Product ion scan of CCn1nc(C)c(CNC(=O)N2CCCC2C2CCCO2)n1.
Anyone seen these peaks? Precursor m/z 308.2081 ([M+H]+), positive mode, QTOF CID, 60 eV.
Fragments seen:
70.0657 = 29 = C4H8N+ / 77.0396 = 17 = C6H5+ / 79.0547 = 30 = C6H7+ / 80.0499 = 22 = C5H6N+ / 81.0582 = 20 = C5H7N+
82.0656 = 62 = C5H8N+ / 83.0733 = 32 = C5H9N+ / 94.0659 = 32 = C6H8N+ / 95.0862 = 37 = C7H11+ / 96.0569 = 100 = C4H6N3+
96.0816 = 86 = C6H10N+ / 108.0810 = 23 = C7H10N+ / 109.0889 = 27 = C7H11N+ / 112.0764 = 31 = C6H10NO+ / 120.0813 = 21 = C8H10N+
122.0965 = 27 = C8H12N+ / 124.0876 = 88 = C6H10N3+ / 124.1131 = 76 = C8H14N+ / 140.1078 = 53 = C8H14NO+ / 142.1227 = 36 = C8H16NO+
CCS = 173.4
